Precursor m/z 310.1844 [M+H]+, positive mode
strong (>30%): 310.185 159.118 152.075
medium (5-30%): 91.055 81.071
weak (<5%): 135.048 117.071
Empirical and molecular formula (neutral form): C17H27NO2S. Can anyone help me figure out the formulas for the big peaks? 159.118 C12H15+; 152.075 C5H14NO2S+; 91.055 C7H7+. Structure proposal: CCS(=O)(=O)CC(C)NC1CCC(C)(c2ccccc2)C1. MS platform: Bruker timsTOF Pro 2. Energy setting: 20 eV. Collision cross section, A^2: 177.2.
